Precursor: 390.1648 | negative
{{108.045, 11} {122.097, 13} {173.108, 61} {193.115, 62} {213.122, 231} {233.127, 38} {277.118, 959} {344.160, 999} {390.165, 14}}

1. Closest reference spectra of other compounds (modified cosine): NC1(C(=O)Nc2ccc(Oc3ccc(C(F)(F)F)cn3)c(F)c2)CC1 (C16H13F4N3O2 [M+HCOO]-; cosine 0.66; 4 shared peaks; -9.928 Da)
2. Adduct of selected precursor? [M+HCOO]-
3. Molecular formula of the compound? C16H22F3N3O2
4. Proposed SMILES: O=C(NCCC1CCN(CC(F)(F)F)CC1)c1conc1C1CC1
5. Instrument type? Bruker timsTOF Pro 2
6. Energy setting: stepped 20/40/60 eV
7. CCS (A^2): 193.3
